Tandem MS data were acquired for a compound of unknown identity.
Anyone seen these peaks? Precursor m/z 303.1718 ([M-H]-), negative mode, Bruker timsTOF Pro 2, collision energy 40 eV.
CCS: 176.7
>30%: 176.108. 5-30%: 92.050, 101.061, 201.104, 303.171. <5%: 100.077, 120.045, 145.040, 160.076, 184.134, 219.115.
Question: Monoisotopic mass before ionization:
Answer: 304.1787
Question: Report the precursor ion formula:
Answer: C17H23N2O3-
Question: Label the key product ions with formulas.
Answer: 201.104 C12H13N2O-; 176.108 C11H14NO-; 92.050 C6H6N-
Question: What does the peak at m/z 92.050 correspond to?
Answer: C6H6N-
Question: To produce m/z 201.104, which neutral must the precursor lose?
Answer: C5H10O2
Question: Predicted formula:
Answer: C17H24N2O3
Question: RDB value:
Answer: 7
Question: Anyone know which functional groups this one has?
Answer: amide, benzene ring
Question: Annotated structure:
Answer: CC(C)(C)C(=O)Nc1ccccc1C(=O)NCC1CCOC1
